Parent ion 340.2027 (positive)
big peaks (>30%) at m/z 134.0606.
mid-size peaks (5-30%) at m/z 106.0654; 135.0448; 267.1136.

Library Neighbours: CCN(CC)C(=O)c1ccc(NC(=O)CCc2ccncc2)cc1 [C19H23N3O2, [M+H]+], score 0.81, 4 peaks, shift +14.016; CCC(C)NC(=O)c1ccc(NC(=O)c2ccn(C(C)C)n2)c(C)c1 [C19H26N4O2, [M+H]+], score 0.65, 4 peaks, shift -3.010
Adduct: [M+H]+
Neutral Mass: 339.1947
Candidate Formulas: C17H26FN3O3 (-1.2 ppm), C20H25N3O2 (+2.2 ppm), C10H26FN9OS (-3.2 ppm); 29 CHNOPSFCl formulas within 10 ppm
Formula: C20H25N3O2
Smiles: CCC(C)NC(=O)c1ccc(NC(=O)CCc2ccncc2)c(C)c1
Instrument: Bruker timsTOF Pro 2
Collision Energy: 40 eV
Ccs: 179.3
